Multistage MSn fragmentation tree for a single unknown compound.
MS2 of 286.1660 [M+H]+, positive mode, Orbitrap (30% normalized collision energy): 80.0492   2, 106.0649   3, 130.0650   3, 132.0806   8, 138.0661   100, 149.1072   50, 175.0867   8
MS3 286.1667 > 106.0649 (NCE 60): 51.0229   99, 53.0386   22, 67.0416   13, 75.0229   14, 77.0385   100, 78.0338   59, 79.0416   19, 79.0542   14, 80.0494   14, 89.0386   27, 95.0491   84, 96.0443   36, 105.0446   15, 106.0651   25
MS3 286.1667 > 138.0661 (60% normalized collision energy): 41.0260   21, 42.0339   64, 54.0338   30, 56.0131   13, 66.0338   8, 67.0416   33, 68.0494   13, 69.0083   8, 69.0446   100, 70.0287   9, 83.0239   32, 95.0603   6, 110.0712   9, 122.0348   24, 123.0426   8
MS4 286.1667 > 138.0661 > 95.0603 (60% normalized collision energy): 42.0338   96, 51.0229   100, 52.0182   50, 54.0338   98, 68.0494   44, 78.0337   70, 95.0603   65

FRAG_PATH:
C15H20N5O+ -(C8H12N4O)-> C7H8N+
C15H20N5O+ -(C9H12N2)-> C6H8N3O+ -(CHNO)-> C5H7N2+
{"formula": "C15H19N5O", "smiles": "Cc1cc(NC(=O)N2CCCC2c2cccnc2)n(C)n1"}
